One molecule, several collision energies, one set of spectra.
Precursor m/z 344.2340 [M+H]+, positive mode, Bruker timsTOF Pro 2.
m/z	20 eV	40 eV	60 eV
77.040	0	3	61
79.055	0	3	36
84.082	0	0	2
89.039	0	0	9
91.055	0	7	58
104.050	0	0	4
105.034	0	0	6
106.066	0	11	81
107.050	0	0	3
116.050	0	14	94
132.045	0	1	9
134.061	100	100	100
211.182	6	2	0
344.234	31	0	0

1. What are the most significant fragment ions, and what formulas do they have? 134.061 C8H8NO+; 116.050 C8H6N+; 106.066 C7H8N+; 91.055 C7H7+; 79.055 C6H7+; 77.040 C6H5+
2. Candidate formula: C20H29N3O2
3. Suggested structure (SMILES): CNc1ccccc1C(=O)N1CCC(NC(=O)CC2CCCC2)CC1
